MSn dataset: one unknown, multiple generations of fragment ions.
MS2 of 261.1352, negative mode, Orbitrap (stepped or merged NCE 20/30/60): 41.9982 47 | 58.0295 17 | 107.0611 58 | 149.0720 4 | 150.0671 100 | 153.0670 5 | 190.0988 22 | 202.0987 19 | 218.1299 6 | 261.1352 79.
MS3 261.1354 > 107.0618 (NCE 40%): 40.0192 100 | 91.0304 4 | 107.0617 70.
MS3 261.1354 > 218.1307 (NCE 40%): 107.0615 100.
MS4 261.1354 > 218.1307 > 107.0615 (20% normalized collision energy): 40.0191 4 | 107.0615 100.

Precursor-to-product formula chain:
C13H17N4O2- -(C7H10N2O2)-> C6H7N2-
C13H17N4O2- -(CHNO)-> C12H16N3O- -(C6H9NO)-> C6H7N2-
Adduct	[M-H]-
Formula	C13H18N4O2
Smiles	N(C(=O)c1cnc(C)nc1C)C1(CC(N)=O)CCC1
